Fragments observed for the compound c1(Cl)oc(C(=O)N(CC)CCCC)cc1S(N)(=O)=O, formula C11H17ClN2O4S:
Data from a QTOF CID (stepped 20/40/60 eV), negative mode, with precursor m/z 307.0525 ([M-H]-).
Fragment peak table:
77.9661[10] NO2S-
91.9902[4]
92.9980[2] C5HO2-
120.0087[5]
152.1079[10]
191.1191[19]
192.1032[100] C11H14NO2-
207.1137[8]
271.0764[10] C11H15N2O4S-
307.0527[7] C11H16ClN2O4S-
Ion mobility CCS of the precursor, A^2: 173.9
